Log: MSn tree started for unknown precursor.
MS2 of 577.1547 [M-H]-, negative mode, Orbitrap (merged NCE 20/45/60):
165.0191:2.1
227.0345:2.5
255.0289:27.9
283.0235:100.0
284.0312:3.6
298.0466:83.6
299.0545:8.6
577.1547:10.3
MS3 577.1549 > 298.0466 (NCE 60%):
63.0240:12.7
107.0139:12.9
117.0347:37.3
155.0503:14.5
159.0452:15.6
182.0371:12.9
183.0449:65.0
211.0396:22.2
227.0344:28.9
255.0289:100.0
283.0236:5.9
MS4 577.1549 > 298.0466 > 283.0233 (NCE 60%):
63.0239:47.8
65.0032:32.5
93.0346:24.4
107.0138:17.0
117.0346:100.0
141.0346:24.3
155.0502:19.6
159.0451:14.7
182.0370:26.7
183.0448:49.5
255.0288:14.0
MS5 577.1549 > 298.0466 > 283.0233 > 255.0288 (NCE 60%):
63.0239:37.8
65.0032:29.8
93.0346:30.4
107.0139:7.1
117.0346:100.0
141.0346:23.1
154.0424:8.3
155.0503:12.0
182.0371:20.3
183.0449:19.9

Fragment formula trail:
C27H29O14- -(C11H19O8)-> C16H10O6- -(CH3)-> C15H7O6- -(CO)-> C14H7O5-
Question: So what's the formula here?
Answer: C27H30O14
Question: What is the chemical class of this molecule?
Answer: Flavonoid glycosides
Question: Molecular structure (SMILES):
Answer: COc1cc(O)c2c(=O)c(OC3OC(CO)C(O)C3OC3OC(C)C(O)C(O)C3O)c(-c3ccc(O)cc3)oc2c1
